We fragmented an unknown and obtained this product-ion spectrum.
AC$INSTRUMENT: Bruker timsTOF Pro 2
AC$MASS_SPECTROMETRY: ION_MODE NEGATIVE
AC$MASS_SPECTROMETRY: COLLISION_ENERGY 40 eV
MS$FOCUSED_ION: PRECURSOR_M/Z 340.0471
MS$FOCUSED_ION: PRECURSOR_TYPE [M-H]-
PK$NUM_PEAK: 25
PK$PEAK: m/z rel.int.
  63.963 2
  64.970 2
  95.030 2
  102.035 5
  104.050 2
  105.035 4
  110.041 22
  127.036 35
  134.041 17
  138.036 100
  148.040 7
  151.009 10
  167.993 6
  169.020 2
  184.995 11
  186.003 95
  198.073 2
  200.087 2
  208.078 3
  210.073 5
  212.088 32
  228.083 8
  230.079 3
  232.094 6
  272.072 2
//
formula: C15H13F2NO4S
smiles: O=C(O)c1cccc(CNS(=O)(=O)Cc2c(F)cccc2F)c1
